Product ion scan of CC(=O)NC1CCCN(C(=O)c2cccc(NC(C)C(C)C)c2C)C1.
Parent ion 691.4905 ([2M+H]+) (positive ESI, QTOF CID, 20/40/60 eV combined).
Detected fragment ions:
high: m/z 145.135, 204.140, 346.250
mid: m/z 86.061
low: m/z 134.060, 176.143, 276.171
Ion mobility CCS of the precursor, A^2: 275.9
